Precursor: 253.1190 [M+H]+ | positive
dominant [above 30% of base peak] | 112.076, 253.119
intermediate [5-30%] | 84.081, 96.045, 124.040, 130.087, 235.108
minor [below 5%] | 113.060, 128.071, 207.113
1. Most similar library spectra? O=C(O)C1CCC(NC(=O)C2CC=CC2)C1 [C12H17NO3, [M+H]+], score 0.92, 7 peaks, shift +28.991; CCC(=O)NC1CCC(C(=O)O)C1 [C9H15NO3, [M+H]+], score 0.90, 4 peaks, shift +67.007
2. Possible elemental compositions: C12H16N2O4 (+2.8 ppm), C10H21O5P (-3.7 ppm), C7H17ClN6O2 (+6.2 ppm); 15 CHNOPSFCl formulas within 10 ppm
3. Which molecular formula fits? C12H16N2O4
4. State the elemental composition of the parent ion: C12H17N2O4+
5. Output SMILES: C(C(=O)N1CCCC(C(=O)O)C1)c1cc(C)on1
6. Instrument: Bruker timsTOF Pro 2
7. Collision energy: 20 eV
8. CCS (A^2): 151.2
